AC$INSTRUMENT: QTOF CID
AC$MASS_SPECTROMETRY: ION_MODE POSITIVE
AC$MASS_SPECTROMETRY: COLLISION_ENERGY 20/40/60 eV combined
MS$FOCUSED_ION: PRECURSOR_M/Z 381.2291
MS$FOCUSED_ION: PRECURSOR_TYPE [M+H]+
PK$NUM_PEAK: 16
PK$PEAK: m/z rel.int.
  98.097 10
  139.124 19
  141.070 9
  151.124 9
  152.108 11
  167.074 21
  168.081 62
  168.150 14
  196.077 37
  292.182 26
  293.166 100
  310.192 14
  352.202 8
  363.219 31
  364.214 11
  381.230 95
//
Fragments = 363.219 C22H27N4O+, 293.166 C19H21N2O+, 292.182 C19H22N3+, 196.077 C13H10NO+, 168.081 C12H10N+
Formula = C22H28N4O2
Groups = amide, primary amine, benzene ring, pyridine, piperidine
Smiles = N(CC1CCCCN1C(=O)c1cncc(-c2ccc(C)cc2)c1)C(=O)CCN
Name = 3-amino-N-({1-[5-(4-methylphenyl)pyridine-3-carbonyl]piperidin-2-yl}methyl)propanamide
